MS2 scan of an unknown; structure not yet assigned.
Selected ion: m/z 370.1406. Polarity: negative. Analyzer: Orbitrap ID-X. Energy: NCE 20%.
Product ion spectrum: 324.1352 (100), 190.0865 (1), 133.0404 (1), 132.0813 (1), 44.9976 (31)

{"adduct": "[M+HCOO]-", "neutral_mass": "325.1426", "fragments": "324.1352 C18H18N3O3-", "neutral_losses": "CH2O2 (formic acid from the adduct) to 324.1352", "formula": "C18H19N3O3", "rdbe": "11", "groups": "amide, lactam, benzene ring, pyridine, morpholine", "smiles": "O=C(NCc1ccccn1)C1COCC(=O)N1Cc1ccccc1"}
